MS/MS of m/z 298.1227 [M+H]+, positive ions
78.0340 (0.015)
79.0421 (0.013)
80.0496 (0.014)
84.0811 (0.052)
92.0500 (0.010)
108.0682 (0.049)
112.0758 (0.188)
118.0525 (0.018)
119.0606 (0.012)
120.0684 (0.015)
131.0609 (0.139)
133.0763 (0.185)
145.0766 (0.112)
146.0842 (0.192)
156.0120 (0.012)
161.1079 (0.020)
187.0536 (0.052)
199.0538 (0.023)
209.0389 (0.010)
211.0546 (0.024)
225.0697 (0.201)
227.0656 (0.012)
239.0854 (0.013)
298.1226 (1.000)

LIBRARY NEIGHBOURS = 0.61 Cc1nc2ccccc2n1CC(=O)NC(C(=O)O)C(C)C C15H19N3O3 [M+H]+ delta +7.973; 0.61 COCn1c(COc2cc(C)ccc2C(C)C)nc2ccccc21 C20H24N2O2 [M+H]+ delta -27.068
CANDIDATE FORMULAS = C13H19N3O3S (+2.4 ppm), C11H24NO4PS (-3.2 ppm), C15H17F2NO3 (-7.5 ppm), C15H20ClNO3 (+7.6 ppm); 31 CHNOPSFCl formulas within 10 ppm
FORMULA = C13H19N3O3S
FRAGMENTS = 225.0697 C10H13N2O2S+; 187.0536 C7H11N2O2S+; 146.0842 C9H10N2+; 145.0766 C9H9N2+; 133.0763 C8H9N2+; 131.0609 C8H7N2+; 112.0758 C6H10NO+; 84.0811 C5H10N+
NAME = 5-[(5-methanesulfonylpyridin-2-yl)(methyl)amino]-1-methylpiperidin-2-one
SMILES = CN1CC(N(C)c2ccc(S(C)(=O)=O)cn2)CCC1=O
INSTRUMENT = Bruker timsTOF Pro 2
COLLISION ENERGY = stepped 20/40/60 eV
CCS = 169.4
